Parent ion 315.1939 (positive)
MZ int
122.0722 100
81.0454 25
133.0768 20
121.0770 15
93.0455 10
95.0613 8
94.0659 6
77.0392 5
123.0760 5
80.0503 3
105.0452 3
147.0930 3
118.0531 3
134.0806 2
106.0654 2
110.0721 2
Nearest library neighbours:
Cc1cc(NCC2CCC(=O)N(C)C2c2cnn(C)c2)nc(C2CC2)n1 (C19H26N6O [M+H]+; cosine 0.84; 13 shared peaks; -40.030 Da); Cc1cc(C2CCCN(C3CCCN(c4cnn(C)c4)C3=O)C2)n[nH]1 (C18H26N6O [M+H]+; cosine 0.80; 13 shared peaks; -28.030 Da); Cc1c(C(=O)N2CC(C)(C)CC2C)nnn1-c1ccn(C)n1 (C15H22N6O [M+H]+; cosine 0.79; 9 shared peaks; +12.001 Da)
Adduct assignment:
[M+H]+
Formula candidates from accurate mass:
C13H23FN6O2 (-0.1 ppm), C16H22N6O (+3.5 ppm), C13H26N6OS (-7.2 ppm), C13H28F2N2O2S (+8.5 ppm); 22 CHNOPSFCl formulas within 10 ppm
Which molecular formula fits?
C16H22N6O
What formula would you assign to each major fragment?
133.0768 C8H9N2+; 122.0722 C6H8N3+; 121.0770 C7H9N2+; 93.0455 C5H5N2+; 81.0454 C4H5N2+
Degree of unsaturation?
9
SMILES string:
Cc1nccc(NCC2CCC(=O)N(C)C2c2cnn(C)c2)n1
MS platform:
Bruker timsTOF Pro 2
Energy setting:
60 eV
CCS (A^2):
179.3
